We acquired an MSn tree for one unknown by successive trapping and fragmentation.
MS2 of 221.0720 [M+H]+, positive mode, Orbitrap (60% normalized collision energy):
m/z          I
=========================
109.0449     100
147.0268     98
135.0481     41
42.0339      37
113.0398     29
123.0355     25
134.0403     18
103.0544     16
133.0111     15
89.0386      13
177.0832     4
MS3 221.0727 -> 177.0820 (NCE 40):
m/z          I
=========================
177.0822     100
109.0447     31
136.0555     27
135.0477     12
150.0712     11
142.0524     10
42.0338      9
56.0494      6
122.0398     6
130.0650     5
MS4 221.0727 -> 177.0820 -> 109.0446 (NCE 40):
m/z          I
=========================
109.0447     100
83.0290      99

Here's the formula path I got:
C11H10FN2O2+ -(CO2)-> C10H10FN2+
formula	C11H9FN2O2
smiles	Cc1nn(-c2cccc(F)c2)cc1C(=O)O
